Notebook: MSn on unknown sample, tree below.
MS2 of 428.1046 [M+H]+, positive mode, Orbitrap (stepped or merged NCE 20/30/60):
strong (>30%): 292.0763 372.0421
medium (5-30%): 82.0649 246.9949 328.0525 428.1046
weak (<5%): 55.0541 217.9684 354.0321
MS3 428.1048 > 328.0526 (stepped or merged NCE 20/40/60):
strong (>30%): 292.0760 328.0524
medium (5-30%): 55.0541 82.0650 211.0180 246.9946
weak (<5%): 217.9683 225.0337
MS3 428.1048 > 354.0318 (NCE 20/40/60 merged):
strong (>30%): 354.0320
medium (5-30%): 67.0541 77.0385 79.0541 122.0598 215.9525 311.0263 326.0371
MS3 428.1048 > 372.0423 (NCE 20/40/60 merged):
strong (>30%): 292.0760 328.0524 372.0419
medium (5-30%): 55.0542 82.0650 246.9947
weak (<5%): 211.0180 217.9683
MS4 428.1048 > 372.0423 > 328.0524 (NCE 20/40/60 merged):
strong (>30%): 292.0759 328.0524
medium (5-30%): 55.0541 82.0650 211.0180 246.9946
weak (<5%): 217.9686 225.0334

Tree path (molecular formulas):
C18H21Cl2FN5O2+ -(C5H8O2)-> C13H13Cl2FN5+
C18H21Cl2FN5O2+ -(C4H10O)-> C14H11Cl2FN5O+
C18H21Cl2FN5O2+ -(C4H8)-> C14H13Cl2FN5O2+ -(CO2)-> C13H13Cl2FN5+
Formula	C18H20Cl2FN5O2
Name	TERT-BUTYL 3-(2,7-DICHLORO-8-FLUOROPYRIDO[4,3-D]PYRIMIDIN-4-YL)-3,8-DIAZABICYCLO[3.2.1]OCTANE-8-CARBOXYLATE
Smiles	CC(C)(C)OC(=O)N1C2CCC1CN(c1nc(Cl)nc3c(F)c(Cl)ncc13)C2
